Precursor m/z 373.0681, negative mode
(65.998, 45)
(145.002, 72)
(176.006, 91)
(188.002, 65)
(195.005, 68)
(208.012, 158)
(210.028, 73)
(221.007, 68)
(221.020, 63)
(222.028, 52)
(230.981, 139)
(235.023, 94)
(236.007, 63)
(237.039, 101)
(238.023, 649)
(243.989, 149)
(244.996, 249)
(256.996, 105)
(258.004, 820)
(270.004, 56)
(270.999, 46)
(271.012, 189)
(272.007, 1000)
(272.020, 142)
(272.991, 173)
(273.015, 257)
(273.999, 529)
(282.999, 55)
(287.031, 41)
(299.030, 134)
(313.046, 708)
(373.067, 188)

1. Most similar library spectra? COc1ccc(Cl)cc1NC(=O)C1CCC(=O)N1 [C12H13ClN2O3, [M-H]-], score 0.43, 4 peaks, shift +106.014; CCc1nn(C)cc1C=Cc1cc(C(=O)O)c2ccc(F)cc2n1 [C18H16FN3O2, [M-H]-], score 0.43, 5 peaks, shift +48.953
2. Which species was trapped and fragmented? [M-H]-
3. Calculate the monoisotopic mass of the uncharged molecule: 374.0757
4. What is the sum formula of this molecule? C15H14ClF3N4O2
5. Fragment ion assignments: 313.046 C13H9ClF3N4-, 273.015 C10H5ClF3N4-, 258.004 C10H4ClF3N3-, 243.989 C9H2ClF3N3-, 208.012 C9HF3N3-
6. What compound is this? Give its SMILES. Cc1[nH]c2c(N3CCOC(CO)C3)c(C#N)c(C(F)(F)F)nc2c1Cl
7. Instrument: Orbitrap ID-X, MSn scans merged into one pseudo-MS2
8. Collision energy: merged NCE 20/40/45/60
